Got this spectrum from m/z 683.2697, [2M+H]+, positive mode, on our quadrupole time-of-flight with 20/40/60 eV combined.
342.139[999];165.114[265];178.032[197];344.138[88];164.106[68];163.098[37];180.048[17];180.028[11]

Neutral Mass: 341.1310
Formula: C17H19N5OS
Smiles: Cc1oc(-c2ccsc2)nc1CN1CCn2c(nnc2C2CC2)C1
